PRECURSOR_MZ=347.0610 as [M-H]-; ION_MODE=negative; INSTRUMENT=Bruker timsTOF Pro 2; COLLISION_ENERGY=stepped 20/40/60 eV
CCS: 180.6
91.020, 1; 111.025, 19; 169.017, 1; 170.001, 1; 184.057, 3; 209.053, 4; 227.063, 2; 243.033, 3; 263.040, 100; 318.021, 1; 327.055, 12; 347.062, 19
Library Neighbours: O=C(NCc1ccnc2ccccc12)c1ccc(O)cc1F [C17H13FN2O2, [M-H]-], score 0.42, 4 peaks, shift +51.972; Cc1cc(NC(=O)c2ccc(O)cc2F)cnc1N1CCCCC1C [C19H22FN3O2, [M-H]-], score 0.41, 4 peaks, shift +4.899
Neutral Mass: 348.0677
Formula: C17H14ClFN2O3
Fragments: 327.055 C17H12ClN2O3-, 111.025 C6H4FO-
Smiles: NC(=O)c1ccc(Cl)c(NC(=O)C2(Oc3ccccc3F)CC2)c1
